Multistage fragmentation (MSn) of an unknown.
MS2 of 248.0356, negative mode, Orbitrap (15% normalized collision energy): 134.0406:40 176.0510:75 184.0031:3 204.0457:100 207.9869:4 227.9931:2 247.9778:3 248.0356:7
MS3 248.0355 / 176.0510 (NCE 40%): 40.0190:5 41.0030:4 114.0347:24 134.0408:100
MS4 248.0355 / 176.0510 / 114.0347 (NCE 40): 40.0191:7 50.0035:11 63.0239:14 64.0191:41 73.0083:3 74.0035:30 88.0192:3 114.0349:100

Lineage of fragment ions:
C12H7FNO4-, minus C2O3 gives C10H7FNO-
- PRECURSOR_TYPE: [M-H]-
- Which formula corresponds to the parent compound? C12H8FNO4
- Tentative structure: c1(C(=O)O)coc(C(=O)Nc2cccc(F)c2)c1
